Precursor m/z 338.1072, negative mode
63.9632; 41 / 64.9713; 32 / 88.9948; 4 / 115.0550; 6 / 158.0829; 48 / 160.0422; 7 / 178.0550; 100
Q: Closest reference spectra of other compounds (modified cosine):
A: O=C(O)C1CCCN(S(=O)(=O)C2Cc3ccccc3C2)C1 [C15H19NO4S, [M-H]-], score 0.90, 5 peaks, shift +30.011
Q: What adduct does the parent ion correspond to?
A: [M-H]-
Q: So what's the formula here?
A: C16H21NO5S
Q: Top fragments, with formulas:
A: 178.0550 C6H12NO3S-; 158.0829 C7H12NO3-; 63.9632 O2S-
Q: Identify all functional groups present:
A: carboxylic acid, methoxy, sulfonamide, benzene ring, piperidine
Q: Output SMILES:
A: COC1(C(=O)O)CCCN(S(=O)(=O)C2Cc3ccccc3C2)C1
Q: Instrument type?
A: Bruker timsTOF Pro 2
Q: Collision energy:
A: 40 eV
Q: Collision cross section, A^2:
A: 176.6
